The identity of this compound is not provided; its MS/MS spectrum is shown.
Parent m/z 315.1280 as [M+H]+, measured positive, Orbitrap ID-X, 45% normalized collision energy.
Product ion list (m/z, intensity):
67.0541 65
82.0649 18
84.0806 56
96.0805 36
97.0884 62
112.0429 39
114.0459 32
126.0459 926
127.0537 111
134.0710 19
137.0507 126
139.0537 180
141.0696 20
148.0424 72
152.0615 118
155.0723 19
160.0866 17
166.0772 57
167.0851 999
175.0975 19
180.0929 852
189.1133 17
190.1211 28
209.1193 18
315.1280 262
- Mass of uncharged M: 314.1213
- Which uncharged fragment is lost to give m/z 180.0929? C4H9NO2S
- Key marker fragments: 84.0806 = tetrahydropyridinium (piperidine type)
- Write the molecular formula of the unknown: C13H19FN4O2S
- What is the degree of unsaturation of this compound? 6
- Assigned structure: CN(C1CCCN(c2ncncc2F)C1)S(=O)(=O)C1CC1
